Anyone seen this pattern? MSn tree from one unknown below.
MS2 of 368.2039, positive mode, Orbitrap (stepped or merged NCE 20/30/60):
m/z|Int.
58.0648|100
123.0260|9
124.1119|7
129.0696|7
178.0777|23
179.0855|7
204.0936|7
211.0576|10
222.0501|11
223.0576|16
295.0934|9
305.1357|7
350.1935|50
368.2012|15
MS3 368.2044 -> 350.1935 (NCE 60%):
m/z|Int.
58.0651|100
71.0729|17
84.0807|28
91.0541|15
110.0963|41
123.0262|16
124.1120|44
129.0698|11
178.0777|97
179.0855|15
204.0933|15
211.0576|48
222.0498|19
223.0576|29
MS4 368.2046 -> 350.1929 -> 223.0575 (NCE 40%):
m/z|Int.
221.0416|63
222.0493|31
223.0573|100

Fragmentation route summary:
C23H30NOS+ -(H2O)-> C23H28NS+ -(C8H17N)-> C15H11S+
Precursor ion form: [M+H]+. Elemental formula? C23H29NOS. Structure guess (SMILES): CN(C)CC1CCCCC1C1(O)c2ccccc2CSc2ccccc21.
